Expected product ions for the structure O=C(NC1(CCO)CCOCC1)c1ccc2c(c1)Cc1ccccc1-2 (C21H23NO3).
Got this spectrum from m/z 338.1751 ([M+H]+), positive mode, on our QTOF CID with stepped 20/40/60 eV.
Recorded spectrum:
add_peak(77.0389, 0.04)
add_peak(79.0545, 0.03)
add_peak(81.0704, 0.09)
add_peak(91.0545, 0.04)
add_peak(93.0701, 0.05)
add_peak(111.0808, 0.03)
add_peak(152.0624, 0.09)
add_peak(165.0704, 0.65)
add_peak(167.0858, 0.47)
add_peak(193.0655, 1.00)
add_peak(210.0919, 0.64)
add_peak(338.1744, 0.09)
